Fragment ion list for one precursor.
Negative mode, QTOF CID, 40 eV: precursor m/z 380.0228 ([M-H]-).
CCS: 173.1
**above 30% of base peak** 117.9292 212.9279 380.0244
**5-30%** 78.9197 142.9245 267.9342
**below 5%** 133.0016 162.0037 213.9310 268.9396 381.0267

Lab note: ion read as [M-H]-, so M = 380.0228 + 1.0073 = 381.0301 Da.
Allowing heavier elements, C13H15BrF3N3O2 fits at +0.3 ppm (RDBE 6).
MS2 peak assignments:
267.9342 C6H2BrF3N3O-, loss of C7H12O
212.9279 C4HBrF3N2-, loss of C9H13NO2
142.9245 C3BrN2-, loss of C10H14F3NO2
78.9197 Br-, loss of C13H14F3N3O2; bromide
Portions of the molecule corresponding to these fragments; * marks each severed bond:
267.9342 *CN(*)C(=O)c1n[nH]c(C(F)(F)F)c1Br
212.9279 *c1n[nH]c(C(F)(F)F)c1Br
142.9245 *c1n[nH]c(*)c1Br
Compound: C1COCCC1C1CCN1C(=O)c1n[nH]c(C(F)(F)F)c1Br; Formula: C13H15BrF3N3O2
